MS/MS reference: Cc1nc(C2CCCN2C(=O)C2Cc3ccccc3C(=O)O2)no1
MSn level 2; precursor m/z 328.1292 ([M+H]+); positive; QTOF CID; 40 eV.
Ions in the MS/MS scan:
strong (>30%): 119.050 [C8H7O+]
medium (5-30%): 70.065 [C4H8N+] 91.055 [C7H7+] 131.050 [C9H7O+] 133.029 [C8H5O2+] 147.045 [C9H7O2+]
weak (<5%): 96.044 [C5H6NO+] 103.054 [C8H7+] 128.050 [C9H6N+] 146.061 [C9H8NO+]
Ion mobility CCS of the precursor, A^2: 170.7
